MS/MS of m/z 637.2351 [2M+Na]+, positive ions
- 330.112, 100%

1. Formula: C16H18FNO4
2. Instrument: Bruker timsTOF Pro 2
3. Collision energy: 20/40/60 eV combined
4. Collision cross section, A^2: 240.9
